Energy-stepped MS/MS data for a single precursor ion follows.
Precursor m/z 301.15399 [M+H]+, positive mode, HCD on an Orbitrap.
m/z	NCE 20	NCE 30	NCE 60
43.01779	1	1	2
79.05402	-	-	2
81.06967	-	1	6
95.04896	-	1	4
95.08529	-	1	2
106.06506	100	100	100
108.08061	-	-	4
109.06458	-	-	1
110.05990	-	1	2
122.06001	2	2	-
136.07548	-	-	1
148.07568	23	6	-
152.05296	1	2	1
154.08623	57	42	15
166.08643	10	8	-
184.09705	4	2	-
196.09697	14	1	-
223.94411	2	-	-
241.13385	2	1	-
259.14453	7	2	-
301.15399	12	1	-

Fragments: 166.08643 C9H12NO2+; 154.08623 C8H12NO2+; 148.07568 C9H10NO+; 106.06506 C7H8N+
Formula: C17H20N2O3
Smiles: CC(=O)N(CN1C(=O)C2CCCCC2C1=O)c1ccccc1
